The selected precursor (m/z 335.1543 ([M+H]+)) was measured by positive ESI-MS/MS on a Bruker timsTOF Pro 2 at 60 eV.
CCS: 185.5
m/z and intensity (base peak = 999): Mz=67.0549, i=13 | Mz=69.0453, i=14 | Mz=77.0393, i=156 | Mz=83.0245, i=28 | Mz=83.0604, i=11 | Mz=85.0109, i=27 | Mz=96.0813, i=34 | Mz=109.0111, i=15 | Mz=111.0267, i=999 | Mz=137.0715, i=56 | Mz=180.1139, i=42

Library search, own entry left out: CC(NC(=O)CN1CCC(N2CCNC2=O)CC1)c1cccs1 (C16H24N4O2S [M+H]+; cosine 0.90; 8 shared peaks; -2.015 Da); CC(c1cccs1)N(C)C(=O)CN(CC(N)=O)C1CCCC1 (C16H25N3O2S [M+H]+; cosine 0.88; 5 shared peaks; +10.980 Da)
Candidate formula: C16H22N4O2S
Fragmentation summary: 137.0715 C7H9N2O+, 111.0267 C6H7S+, 77.0393 C6H5+
Candidate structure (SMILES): Cc1noc(C2CCN(CC(=O)NC(C)c3cccs3)CC2)n1
